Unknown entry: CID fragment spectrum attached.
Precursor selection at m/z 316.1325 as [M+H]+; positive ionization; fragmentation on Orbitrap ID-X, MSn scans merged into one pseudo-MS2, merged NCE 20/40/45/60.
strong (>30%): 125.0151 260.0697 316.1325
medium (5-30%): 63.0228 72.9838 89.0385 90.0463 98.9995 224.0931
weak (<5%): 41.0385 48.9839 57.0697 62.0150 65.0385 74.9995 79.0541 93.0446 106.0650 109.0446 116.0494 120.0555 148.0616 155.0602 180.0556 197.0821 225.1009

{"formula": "C16H18ClN5", "groups": "benzene ring, pyrazole, pyrimidine, aryl chloride", "smiles": "CCC(C)Nc1ncnc2c1cnn2Cc1ccc(Cl)cc1"}
